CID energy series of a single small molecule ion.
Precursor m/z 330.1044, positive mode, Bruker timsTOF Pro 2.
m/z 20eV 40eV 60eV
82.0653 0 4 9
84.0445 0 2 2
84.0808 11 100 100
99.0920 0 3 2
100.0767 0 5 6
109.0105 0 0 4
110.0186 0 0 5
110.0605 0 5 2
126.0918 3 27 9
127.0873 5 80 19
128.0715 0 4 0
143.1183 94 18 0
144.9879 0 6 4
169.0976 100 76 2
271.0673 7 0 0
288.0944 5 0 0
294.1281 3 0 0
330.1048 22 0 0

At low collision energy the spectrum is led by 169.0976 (C8H13N2O2+); at high energy, 84.0808 (C5H10N+) takes over.
Name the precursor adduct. [M+H]+
Which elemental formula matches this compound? C14H20ClN3O2S
SMILES: O=C(C)NC1CCCN(C(=O)NCCc2ccc(Cl)s2)C1
